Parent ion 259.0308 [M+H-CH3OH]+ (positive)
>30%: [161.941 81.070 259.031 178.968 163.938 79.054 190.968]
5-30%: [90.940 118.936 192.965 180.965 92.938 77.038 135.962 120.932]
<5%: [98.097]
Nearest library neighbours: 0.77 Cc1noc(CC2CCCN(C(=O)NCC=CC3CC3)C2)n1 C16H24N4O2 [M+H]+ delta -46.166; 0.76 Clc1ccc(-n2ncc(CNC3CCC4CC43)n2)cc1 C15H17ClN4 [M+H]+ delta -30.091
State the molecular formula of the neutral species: C11H15ClN2O3S
Interpret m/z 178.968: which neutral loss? C6H8
Molecular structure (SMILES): COC1(CNC(=O)c2snc(O)c2Cl)CCCC1
Instrument: Bruker timsTOF Pro 2
Collision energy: 20/40/60 eV combined
CCS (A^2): 153.1
